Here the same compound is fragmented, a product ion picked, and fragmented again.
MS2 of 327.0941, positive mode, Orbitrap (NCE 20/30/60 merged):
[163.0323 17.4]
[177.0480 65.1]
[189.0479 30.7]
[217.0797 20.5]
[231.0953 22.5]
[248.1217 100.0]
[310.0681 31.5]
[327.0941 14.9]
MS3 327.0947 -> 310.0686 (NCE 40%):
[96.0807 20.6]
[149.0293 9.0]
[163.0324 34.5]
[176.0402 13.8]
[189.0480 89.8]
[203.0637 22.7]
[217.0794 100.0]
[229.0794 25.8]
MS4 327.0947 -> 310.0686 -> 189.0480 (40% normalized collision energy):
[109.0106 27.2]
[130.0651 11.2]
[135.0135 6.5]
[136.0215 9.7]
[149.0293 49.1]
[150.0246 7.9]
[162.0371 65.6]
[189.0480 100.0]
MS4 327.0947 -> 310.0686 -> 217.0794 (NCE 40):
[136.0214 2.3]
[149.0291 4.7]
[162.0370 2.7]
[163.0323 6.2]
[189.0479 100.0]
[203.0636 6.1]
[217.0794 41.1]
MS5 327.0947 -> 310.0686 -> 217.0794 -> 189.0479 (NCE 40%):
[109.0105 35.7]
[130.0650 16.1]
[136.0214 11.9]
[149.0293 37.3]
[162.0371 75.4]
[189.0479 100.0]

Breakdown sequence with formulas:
C13H19N4O2S2+ -(H3N)-> C13H16N3O2S2+ -(C3H7NO2S)-> C10H9N2S+
C13H19N4O2S2+ -(H3N)-> C13H16N3O2S2+ -(CH3NO2S)-> C12H13N2S+ -(C2H4)-> C10H9N2S+
{"adduct": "[M+H]+", "formula": "C13H18N4O2S2", "smiles": "O=S(N)(=O)NCC1CCCN(c2nc3ccccc3s2)C1"}
